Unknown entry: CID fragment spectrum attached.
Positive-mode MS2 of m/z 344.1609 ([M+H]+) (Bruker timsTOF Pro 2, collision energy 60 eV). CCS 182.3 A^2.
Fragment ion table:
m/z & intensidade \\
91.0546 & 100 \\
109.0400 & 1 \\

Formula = C18H21N3O4
Groups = carboxylic acid, amide, benzene ring, morpholine, pyrazole
Smiles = Cc1c(C(=O)N2CCOC(CC(=O)O)C2)cnn1Cc1ccccc1
